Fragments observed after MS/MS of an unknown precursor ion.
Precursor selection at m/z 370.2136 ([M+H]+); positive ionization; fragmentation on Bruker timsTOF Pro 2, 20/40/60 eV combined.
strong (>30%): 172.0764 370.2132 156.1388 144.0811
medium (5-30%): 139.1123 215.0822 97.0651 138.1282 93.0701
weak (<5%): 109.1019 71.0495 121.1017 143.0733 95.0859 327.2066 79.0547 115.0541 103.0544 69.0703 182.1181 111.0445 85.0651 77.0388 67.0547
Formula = C21H27N3O3
Smiles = Cn1c(=O)c(CNC(=O)N2CC(C)(C)C2C2CCCO2)cc2ccccc21
